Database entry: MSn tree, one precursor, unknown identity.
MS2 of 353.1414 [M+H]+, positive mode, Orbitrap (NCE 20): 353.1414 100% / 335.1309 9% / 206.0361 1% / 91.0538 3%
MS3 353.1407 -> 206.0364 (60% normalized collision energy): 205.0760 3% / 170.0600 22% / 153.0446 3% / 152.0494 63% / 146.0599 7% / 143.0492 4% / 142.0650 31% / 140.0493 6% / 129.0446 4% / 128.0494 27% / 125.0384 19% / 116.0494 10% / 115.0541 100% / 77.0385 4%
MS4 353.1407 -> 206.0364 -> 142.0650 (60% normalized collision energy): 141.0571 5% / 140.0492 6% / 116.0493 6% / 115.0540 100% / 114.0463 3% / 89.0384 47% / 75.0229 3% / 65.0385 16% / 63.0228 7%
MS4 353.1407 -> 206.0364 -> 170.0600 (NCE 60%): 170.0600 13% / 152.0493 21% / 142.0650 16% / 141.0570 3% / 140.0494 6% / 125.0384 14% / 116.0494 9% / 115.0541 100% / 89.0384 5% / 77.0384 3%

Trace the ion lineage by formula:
C21H22ClN2O+ -(C10H13N)-> C11H9ClNO+ -(CHClO)-> C10H8N+
C21H22ClN2O+ -(C10H13N)-> C11H9ClNO+ -(ClH)-> C11H8NO+
FORMULA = C21H21ClN2O
SMILES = OC1(c2cc3ccccc3nc2Cl)CCN(Cc2ccccc2)CC1
